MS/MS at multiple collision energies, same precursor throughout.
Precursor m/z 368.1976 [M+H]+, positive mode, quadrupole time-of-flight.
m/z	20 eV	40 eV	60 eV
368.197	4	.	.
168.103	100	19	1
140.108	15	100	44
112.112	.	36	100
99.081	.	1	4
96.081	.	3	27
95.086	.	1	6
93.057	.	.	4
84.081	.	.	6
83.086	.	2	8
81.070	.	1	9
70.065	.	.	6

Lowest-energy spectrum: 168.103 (C9H14NO2+) on top. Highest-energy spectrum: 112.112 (C7H14N+) on top.
What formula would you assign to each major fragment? 168.103 C9H14NO2+; 140.108 C8H14NO+; 112.112 C7H14N+; 96.081 C6H10N+. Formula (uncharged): C21H25N3O3. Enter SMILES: O=C(CN1CCCCCCC1=O)Nc1cccc(OCc2ccccn2)c1.
